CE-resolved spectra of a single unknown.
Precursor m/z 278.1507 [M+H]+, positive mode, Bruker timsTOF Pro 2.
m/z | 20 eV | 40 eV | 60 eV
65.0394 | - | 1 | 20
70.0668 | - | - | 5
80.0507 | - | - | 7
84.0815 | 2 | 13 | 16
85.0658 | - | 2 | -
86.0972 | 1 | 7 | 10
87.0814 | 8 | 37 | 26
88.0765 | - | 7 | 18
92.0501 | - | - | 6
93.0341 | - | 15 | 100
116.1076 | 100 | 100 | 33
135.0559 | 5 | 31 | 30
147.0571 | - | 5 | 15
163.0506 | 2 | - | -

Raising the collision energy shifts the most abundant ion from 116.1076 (C6H14NO+) to 93.0341 (C6H5O+).
1. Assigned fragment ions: 147.0571 C8H7N2O+; 135.0559 C7H7N2O+; 116.1076 C6H14NO+; 93.0341 C6H5O+; 88.0765 C4H10NO+; 87.0814 C5H11O+; 86.0972 C5H12N+; 84.0815 C5H10N+
2. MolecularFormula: C14H19N3O3
3. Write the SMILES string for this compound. CCC(COC)NCc1nc(-c2cccc(O)c2)no1
4. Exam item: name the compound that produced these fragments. 3-(5-{[(1-methoxybutan-2-yl)amino]methyl}-1,2,4-oxadiazol-3-yl)phenol
